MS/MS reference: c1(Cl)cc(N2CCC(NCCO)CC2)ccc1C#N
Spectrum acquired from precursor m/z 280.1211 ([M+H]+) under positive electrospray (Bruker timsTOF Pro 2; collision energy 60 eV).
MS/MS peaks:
m/z, Abund, assignment
135.995, 100, C7H3ClN+
100.019, 53, C7H2N+
163.007, 48, C8H4ClN2+
164.001, 40, 
129.045, 39, C8H5N2+
102.034, 32, C7H4N+
155.061, 32, C10H7N2+
165.021, 25, C8H6ClN2+
142.053, 24, C9H6N2+
168.068, 12, C11H8N2+
177.022, 11, C9H6ClN2+
203.039, 9, C11H8ClN2+
103.030, 5, 
189.020, 5, 
115.043, 4, C8H5N+
75.023, 4, C6H3+
